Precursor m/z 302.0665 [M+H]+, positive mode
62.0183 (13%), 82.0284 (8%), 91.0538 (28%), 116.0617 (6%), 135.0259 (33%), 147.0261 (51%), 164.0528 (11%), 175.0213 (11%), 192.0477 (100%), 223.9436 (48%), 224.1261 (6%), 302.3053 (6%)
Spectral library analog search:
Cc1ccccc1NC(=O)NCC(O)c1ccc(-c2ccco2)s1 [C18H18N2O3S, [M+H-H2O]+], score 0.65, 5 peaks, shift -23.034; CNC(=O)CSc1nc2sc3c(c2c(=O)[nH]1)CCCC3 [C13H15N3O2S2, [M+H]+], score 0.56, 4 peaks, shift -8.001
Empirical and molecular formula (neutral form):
C16H15NOS2
Key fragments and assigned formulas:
192.0477 C10H10NOS+, 147.0261 C9H7S+, 135.0259 C8H7S+
Rings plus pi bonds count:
10
Identify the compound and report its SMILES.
O=C1NCCC1(Sc1ccccc1)Sc1ccccc1
Instrument:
Orbitrap ID-X
Energy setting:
merged NCE 15/20/60
